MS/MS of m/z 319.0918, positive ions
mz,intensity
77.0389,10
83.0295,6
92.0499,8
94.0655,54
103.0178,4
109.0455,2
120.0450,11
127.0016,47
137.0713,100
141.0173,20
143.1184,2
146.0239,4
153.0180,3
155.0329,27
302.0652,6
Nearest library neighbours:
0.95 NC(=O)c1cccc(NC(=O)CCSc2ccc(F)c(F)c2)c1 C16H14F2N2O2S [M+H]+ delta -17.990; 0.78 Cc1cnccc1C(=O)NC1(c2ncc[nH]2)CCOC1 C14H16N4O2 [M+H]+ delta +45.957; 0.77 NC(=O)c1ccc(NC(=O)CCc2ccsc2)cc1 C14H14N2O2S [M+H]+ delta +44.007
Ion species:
[M+H]+
Mass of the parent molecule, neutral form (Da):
318.0838
Formula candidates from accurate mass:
C7H17F2N6O2PS (+1.8 ppm), C16H15FN2O2S (+2.2 ppm), C21H12F2O (-3.5 ppm), C10H18Cl2F2N4O (+6.1 ppm); 73 CHNOPSFCl formulas within 10 ppm
What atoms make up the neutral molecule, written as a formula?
C16H15FN2O2S
Which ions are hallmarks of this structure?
109.0455 = fluorobenzyl, 77.0389 = phenyl
Contained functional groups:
amide, thioether, benzene ring, aryl fluoride
Tentative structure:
NC(=O)c1cccc(NC(=O)CCSc2ccc(F)cc2)c1
Substance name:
3-{3-[(4-fluorophenyl)sulfanyl]propanamido}benzamide
Instrument:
Bruker timsTOF Pro 2
CE:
20/40/60 eV combined
CCS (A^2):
172.8
